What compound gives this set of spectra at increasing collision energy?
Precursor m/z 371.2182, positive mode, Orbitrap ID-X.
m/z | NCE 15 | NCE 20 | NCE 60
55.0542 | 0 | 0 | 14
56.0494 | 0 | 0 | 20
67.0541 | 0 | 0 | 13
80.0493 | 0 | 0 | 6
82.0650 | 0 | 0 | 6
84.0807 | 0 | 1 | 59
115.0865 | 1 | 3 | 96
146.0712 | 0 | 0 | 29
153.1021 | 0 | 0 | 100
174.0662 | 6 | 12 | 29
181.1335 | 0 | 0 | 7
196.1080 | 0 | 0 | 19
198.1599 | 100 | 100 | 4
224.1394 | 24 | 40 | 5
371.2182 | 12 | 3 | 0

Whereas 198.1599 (C10H20N3O+) is the most intense fragment under gentle conditions, 153.1021 (C8H13N2O+) prevails under harsh ones.
1. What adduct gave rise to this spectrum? [M+H]+
2. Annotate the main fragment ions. 224.1394 C11H18N3O2+; 198.1599 C10H20N3O+; 196.1080 C9H14N3O2+; 174.0662 C9H8N3O+; 153.1021 C8H13N2O+; 146.0712 C8H8N3+; 115.0865 C5H11N2O+; 84.0807 C5H10N+
3. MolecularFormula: C19H26N6O2
4. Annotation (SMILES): CCN1CCN(C2CCN(C(=O)Nc3ccc(C)c4cn[nH]c34)CC2)C1=O
